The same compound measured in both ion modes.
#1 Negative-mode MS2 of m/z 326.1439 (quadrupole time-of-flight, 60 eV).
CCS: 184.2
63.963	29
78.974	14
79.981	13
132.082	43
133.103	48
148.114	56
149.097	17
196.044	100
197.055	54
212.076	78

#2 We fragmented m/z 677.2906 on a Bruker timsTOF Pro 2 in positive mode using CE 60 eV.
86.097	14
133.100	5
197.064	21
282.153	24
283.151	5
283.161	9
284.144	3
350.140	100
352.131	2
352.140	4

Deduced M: 327.1512 from 326.1439 as [M-H]-; 327.1507 from 677.2906 as [2M+Na]+.
Formula: C16H25NO4S
Peak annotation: from the [2M+Na]+ precursor, 350.140 C16H25NNaO4S+; 282.153 C15H24NO2S+; 197.064 C10H13O2S+; 133.100 C10H13+; 86.097 C5H12N+
Give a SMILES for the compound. CC(C)(C)c1ccc(S(=O)(=O)NC(CC(C)C)C(=O)O)cc1
Q: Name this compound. 2-(4-tert-butylbenzenesulfonamido)-4-methylpentanoic acid
